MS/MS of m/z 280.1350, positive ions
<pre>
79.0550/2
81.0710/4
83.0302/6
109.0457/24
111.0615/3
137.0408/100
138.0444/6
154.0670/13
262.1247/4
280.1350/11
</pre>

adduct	[M+H]+
candidate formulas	C15H18FNO3 (+2.3 ppm), C13H15F2N5 (-6.6 ppm), C10H18F5NO2 (+7.0 ppm); 18 CHNOPSFCl formulas within 10 ppm
formula	C15H18FNO3
precursor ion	C15H19FNO3+
diagnostic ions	109.0457 = fluorobenzyl
smiles	Cc1ccc(F)c(C(=O)NC2CCC(C(=O)O)CC2)c1
instrument	Bruker timsTOF Pro 2
collision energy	stepped 20/40/60 eV
ccs	162.5
